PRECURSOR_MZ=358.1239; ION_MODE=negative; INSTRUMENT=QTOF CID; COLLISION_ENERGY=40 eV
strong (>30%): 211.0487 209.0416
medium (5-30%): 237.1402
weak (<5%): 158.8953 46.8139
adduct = [M-H]-
neutral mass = 359.1304
formula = C18H21N3O3S
smiles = CNC(=O)c1ccc(CN2CCCc3ccc(S(N)(=O)=O)cc32)cc1
